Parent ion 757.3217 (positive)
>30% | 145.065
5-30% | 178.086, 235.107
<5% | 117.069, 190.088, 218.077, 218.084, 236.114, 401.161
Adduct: [2M+H]+
Formula: C22H22N2O4
Rdbe: 13
Name: N-[1-(1-benzofuran-2-yl)ethyl]-2-[3-(2-oxopyrrolidin-1-yl)phenoxy]acetamide
Smiles: CC(NC(=O)COc1cccc(N2CCCC2=O)c1)c1cc2ccccc2o1
Instrument: Bruker timsTOF Pro 2
Collision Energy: 60 eV
Ccs: 256.2
